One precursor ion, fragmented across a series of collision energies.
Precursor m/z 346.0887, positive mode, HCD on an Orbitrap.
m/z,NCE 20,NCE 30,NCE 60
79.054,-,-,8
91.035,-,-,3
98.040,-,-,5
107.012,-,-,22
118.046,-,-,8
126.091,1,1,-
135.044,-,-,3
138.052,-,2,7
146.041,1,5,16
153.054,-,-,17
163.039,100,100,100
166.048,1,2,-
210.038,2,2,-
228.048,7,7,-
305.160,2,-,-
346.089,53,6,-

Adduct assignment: [M+H]+
Fragment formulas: 163.039 C9H7O3+, 146.041 C6H6F2NO+, 107.012 C6H3O2+
What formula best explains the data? C15H14F3NO5
Structural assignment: C(=O)(O)C1(C(F)(F)F)CCN(C(=O)c2ccc3c(c2)OCCO3)C1
